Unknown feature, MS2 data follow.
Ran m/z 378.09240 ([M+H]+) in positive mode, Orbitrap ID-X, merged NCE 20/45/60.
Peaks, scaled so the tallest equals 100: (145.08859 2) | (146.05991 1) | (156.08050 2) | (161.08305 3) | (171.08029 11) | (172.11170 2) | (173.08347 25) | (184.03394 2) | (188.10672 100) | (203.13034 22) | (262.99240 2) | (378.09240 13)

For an [M+H]+ ion, the uncharged species has mass 378.09240 - 1.0073 = 377.0851 Da.
Neutral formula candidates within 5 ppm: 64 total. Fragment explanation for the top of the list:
C18H20NO4PS +0.2 ppm, 100%
C10H16FN9O2S2 -0.3 ppm, 100%
C19H20ClNO3S -0.3 ppm, 100%
C17H16FN3O4S +1.5 ppm, 100%
C11H20N7O2PS2 -1.7 ppm, 100%
Fragment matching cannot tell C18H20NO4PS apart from C19H20ClNO3S; the correct formula is C19H20ClNO3S (-0.3 ppm, RDBE 10).
Annotated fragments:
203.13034 C13H17NO+, loss of C6H4ClO2S
188.10672 C12H14NO+, loss of C7H7ClO2S
171.08029 C12H11O+, loss of C7H10ClNO2S
Spectrum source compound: COc1cccc2c1N(S(=O)(=O)c1ccc(Cl)cc1)C(C)(C)C=C2C, C19H20ClNO3S.
